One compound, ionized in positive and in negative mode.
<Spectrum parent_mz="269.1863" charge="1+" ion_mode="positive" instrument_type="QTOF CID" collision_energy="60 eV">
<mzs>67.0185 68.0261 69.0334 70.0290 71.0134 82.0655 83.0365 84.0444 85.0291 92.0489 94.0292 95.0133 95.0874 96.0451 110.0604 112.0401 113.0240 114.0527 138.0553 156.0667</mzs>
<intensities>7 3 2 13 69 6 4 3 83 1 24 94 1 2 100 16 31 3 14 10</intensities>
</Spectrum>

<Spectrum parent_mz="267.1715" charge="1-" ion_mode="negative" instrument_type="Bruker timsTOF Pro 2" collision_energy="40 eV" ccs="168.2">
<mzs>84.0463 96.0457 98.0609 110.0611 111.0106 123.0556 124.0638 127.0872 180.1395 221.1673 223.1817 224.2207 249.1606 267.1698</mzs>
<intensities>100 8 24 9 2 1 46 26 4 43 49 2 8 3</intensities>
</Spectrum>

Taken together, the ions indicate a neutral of 268.1790 from 269.1863 as [M+H]+; 268.1788 from 267.1715 as [M-H]-.
What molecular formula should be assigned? C14H24N2O3. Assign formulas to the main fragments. from the [M+H]+ precursor, 113.0240 C5H5O3+; 110.0604 C6H8NO+; 95.0133 C5H3O2+; 85.0291 C4H5O2+; 71.0134 C3H3O2+. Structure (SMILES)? O=C(O)C1CC1C(=O)NCCNC1CCCCCC1. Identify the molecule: rac-(1R,2R)-2-{[2-(cycloheptylamino)ethyl]carbamoyl}cyclopropane-1-carboxylic acid.
